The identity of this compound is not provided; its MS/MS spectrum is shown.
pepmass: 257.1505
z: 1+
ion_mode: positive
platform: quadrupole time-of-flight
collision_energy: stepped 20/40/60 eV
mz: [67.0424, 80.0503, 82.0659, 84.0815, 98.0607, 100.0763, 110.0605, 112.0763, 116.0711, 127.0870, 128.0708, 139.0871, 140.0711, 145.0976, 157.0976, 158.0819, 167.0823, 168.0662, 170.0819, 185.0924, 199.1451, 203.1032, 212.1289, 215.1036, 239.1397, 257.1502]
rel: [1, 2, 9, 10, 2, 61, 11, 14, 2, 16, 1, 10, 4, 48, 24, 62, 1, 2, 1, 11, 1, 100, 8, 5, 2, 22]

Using [M+H]+, the arithmetic 257.1505 - 1.0073 gives 256.1432 Da for M.
10 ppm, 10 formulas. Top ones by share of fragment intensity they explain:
C12H20N2O4 +3.6 ppm, 95%
C10H22F2N2OS +4.4 ppm, 62%
C10H17FN6O -6.1 ppm, 28%
C7H21ClN6O2 +6.9 ppm, 4%
m/z 145.0976 fits C12H20N2O4 (as C6H13N2O2+) and rules out C10H22F2N2OS.
Looks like C12H20N2O4 is the answer: fragments fit, +3.6 ppm, RDBE 4.
Major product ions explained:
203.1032 C8H15N2O4+, loss of C4H6
158.0819 C7H12NO3+, loss of C5H9NO
157.0976 C7H13N2O2+, loss of C5H8O2
145.0976 C6H13N2O2+, loss of C6H8O2
100.0763 C5H10NO+, loss of C7H11NO3
Formula C12H20N2O4 - structure NC(=O)C1(O)CCCN(C(=O)COCC2CC2)C1.
